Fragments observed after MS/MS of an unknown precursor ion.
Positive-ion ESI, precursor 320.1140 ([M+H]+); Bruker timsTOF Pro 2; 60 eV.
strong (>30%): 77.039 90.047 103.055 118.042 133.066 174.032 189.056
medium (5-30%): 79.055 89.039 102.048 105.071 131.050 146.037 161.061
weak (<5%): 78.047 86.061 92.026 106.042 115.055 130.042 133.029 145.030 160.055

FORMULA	C16H17NO6
SMILES	COc1cccc2c(C)c(C(=O)N3CCOCC3C(=O)O)oc12
NAME	4-(7-methoxy-3-methyl-1-benzofuran-2-carbonyl)morpholine-3-carboxylic acid
